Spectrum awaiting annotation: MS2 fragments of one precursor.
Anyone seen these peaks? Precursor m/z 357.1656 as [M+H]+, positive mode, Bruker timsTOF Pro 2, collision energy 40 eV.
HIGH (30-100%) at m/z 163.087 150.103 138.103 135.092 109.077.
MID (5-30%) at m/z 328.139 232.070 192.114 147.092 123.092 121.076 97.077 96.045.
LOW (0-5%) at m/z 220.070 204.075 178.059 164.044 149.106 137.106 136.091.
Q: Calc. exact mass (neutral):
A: 356.1572
Q: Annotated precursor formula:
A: C15H20F3N6O+
Q: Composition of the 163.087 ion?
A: C9H11N2O+
Q: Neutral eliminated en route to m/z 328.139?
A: CH3N
Q: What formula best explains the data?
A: C15H19F3N6O
Q: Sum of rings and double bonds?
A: 8
Q: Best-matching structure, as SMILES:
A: N1CC(C(=O)Nc2cnn(CC(F)(F)F)c2)C(c2cnn(C)c2C)C1
